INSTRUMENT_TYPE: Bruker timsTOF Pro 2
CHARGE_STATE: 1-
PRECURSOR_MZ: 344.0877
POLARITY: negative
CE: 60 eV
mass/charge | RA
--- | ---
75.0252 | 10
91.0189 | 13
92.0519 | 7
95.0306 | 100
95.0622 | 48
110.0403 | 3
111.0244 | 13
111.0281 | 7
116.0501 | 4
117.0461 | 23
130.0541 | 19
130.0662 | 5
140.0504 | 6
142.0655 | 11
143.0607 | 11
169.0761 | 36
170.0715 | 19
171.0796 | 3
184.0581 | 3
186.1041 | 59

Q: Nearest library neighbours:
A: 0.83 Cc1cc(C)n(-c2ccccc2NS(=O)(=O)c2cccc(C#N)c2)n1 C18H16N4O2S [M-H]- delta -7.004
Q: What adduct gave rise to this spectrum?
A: [M-H]-
Q: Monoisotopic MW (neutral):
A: 345.0947
Q: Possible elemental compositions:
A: C17H16FN3O2S (+0.7 ppm), C15H18F2NO4P (+2.4 ppm), C10H19ClF2N5O2P (+4.9 ppm), C11H16ClF4N5O (-8.6 ppm), C21H16NO2P (+9.0 ppm); 82 CHNOPSFCl formulas within 10 ppm
Q: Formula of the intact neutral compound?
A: C17H16FN3O2S
Q: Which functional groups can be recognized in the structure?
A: aniline nitrogen, sulfonamide, benzene ring, pyrazole, aryl fluoride
Q: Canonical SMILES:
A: Cc1cc(C)n(-c2ccccc2NS(=O)(=O)c2cccc(F)c2)n1
